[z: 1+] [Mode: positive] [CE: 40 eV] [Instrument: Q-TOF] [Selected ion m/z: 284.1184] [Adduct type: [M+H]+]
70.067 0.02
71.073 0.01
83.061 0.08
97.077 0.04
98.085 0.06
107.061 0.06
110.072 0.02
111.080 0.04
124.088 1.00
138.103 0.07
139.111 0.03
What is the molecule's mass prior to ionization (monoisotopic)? 283.1103. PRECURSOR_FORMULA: C11H18N5O2S+. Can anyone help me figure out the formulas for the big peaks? 138.103 C7H12N3+; 124.088 C6H10N3+; 83.061 C4H7N2+. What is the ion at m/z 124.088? C6H10N3+. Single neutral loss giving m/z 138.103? C4H6N2O2S. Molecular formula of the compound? C11H17N5O2S. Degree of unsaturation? 6. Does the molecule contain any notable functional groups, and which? aniline nitrogen; sulfonamide; pyrazole. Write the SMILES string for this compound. CCn1nc(C)c(NS(=O)(=O)c2ccnn2C)c1C.
